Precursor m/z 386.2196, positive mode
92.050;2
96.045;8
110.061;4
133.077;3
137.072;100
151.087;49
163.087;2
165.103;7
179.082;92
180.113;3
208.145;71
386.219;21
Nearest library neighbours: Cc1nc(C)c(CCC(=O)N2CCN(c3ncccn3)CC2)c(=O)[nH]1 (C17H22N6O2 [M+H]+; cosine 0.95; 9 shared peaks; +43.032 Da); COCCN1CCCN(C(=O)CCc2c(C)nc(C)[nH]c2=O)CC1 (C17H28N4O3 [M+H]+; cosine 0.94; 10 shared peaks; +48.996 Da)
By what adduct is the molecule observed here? [M+H]+
Give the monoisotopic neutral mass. 385.2114
What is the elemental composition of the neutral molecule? C20H27N5O3
For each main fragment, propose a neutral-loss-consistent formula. 208.145 C11H18N3O+; 179.082 C9H11N2O2+; 151.087 C8H11N2O+; 137.072 C7H9N2O+; 96.045 C5H6NO+
Resolved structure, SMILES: C1CN(C(=O)CCc2c(C)nc(C)[nH]c2=O)CCN1c1cccc(OCC)n1
Which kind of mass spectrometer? Bruker timsTOF Pro 2
Collision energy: 20/40/60 eV combined
CCS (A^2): 189.4
